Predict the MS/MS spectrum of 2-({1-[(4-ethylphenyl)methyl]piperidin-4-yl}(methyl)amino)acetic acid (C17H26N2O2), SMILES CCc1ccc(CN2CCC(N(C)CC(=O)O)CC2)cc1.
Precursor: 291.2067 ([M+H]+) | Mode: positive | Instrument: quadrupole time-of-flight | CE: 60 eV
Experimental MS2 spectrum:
(77.0393 11) (C6H5+)
(91.0548 100) (C7H7+)
(93.0706 7) (C7H9+)
(103.0548 21) (C8H7+)
(104.0625 35) (C8H8+)
(115.0547 8) (C9H7+)
(117.0707 33) (C9H9+)
(119.0862 100) (C9H11+)
CCS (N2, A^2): 167.7
